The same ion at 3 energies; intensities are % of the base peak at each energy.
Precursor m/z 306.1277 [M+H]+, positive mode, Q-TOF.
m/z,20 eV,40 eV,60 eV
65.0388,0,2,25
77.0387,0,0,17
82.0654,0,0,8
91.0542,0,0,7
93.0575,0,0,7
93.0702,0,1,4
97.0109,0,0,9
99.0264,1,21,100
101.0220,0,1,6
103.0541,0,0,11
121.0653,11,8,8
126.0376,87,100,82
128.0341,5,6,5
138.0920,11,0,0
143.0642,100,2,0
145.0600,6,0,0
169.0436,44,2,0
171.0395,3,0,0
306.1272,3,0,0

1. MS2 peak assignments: 169.0436 C7H9N2OS+; 143.0642 C6H11N2S+; 138.0920 C8H12NO+; 126.0376 C6H8NS+; 121.0653 C8H9O+; 103.0541 C8H7+; 77.0387 C6H5+; 65.0388 C5H5+
2. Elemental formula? C15H19N3O2S
3. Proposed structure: CCc1cnc(CNC(=O)NCCc2ccc(O)cc2)s1
